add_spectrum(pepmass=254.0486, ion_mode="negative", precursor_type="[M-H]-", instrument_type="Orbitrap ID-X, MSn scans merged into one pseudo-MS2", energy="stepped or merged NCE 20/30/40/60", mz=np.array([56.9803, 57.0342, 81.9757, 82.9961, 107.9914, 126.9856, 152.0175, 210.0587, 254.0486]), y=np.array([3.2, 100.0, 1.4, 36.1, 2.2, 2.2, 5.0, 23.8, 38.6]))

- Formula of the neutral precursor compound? C11H13NO4S
- Which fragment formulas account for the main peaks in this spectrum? 210.0587 C10H12NO2S-; 82.9961 C4H3S-; 57.0342 C3H5O-
- Annotated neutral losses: CO2 (carbon dioxide) to 210.0587
- Compute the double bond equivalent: 6
- Structure, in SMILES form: c1cscc1C(=O)N1CCOCC1CC(=O)O
